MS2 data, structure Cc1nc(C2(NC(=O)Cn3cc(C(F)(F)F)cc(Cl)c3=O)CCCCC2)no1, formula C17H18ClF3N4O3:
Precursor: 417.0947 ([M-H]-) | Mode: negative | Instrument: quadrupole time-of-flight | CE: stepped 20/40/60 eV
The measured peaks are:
417.0942 = 9 = C17H17ClF3N4O3- / 195.9782 = 23 = C6H2ClF3NO- / 162.1017 = 6 = C9H12N3- / 83.0257 = 100 = C3H3N2O-
